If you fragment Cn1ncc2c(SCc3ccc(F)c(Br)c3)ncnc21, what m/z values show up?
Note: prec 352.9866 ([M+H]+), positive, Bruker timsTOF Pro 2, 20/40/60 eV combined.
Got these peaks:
186.956 100 C7H5BrF+
108.038 19 C7H5F+
107.030 8 C7H4F+
352.987 7 C13H11BrFN4S+
Collision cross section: 167.4
